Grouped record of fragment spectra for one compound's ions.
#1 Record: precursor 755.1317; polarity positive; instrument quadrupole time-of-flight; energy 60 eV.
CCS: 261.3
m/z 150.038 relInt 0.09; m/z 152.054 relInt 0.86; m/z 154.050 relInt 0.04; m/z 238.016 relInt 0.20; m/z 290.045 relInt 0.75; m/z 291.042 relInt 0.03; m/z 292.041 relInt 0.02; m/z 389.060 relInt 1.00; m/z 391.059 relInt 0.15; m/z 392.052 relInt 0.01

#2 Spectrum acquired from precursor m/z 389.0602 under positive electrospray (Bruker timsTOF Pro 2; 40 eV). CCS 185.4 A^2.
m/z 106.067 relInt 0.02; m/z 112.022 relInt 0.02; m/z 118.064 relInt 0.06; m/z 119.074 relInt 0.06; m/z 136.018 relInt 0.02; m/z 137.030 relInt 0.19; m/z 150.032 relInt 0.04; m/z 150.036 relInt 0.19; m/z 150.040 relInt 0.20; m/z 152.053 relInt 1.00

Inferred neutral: 366.0712 from 755.1317 as [2M+Na]+, 366.0710 from 389.0602 as [M+Na]+
formula	C16H18N2O4S2
fragments	from the [M+Na]+ precursor, 152.053 C8H10NS+, 150.036 C8H8NS+
smiles	c12c(cccc1S(=O)(=O)NC(c1ncc(C)s1)C1CC1)OCCO2
